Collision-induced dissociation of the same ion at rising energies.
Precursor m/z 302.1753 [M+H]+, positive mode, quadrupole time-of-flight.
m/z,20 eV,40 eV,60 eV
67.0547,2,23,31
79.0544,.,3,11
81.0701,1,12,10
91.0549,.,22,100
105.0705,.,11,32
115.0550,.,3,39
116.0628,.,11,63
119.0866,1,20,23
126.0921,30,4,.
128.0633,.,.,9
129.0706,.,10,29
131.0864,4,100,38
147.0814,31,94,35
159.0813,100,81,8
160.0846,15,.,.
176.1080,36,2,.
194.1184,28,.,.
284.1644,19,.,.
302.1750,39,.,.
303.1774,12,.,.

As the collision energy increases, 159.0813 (C11H11O+) gives way to 91.0549 (C7H7+) as the dominant ion.
- So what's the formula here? C18H23NO3
- Which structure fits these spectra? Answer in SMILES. Cc1cccc(CC(CNC(=O)CC2C=CCC2)C(=O)O)c1
